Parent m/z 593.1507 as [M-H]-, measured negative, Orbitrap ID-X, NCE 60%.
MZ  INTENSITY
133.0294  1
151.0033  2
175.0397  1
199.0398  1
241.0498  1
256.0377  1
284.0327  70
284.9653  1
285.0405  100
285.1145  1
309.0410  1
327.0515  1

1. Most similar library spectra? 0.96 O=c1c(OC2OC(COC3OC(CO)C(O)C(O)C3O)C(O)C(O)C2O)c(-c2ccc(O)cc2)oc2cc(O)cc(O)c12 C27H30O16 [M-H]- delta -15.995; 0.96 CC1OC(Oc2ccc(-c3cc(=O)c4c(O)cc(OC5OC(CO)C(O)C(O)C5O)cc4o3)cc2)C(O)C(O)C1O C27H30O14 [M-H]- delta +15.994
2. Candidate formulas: C27H29F2N2O9P (+0.2 ppm), C27H30O15 (-0.8 ppm), C20H35ClF3N6O3PS2 (-1.8 ppm), C31H30O10S (+3.4 ppm), C25H34ClF6O3PS (+3.5 ppm); 451 CHNOPSFCl formulas within 5 ppm
3. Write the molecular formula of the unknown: C27H30O15
4. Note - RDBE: 13
5. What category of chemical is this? Flavonoids / Flavonoid glycosides
6. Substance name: Lonicerin
7. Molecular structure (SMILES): CC1OC(OC2C(Oc3cc(O)c4c(=O)cc(-c5ccc(O)c(O)c5)oc4c3)OC(CO)C(O)C2O)C(O)C(O)C1O
8. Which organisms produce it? Cynara cardunculus, Mentha x piperita and others
